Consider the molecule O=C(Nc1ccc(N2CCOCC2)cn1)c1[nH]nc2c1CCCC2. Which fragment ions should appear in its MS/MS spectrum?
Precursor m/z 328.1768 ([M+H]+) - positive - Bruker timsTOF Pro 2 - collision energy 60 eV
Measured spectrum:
> 30 %: 149.071 [C8H9N2O+]
5–30 %: 77.039	121.040 [C6H5N2O+]	96.069 [C5H8N2+]	94.066	95.061 [C5H7N2+]	180.114 [C9H14N3O+]
≤ 5 %: 80.050 [C5H6N+]
Ion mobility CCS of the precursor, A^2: 184.6
